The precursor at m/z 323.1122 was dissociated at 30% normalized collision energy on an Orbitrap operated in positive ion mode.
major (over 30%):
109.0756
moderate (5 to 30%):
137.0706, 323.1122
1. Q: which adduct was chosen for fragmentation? [M+H]+
2. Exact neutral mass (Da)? 322.1053
3. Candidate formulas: C12H14F4N4O2 (-1.1 ppm), C15H13F3N4O (+2.4 ppm), C7H17F3N6O3S (+4.4 ppm), C9H15F5N4O3 (-4.7 ppm); 34 CHNOPSFCl formulas within 5 ppm
4. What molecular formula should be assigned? C12H14F4N4O2
5. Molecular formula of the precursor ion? C12H15F4N4O2+
6. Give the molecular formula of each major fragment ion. 137.0706 C7H9N2O+; 109.0756 C6H9N2+
7. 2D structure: Cc1cc(C)n(CC(=O)N2N=C(C(F)F)CC2(O)C(F)F)n1
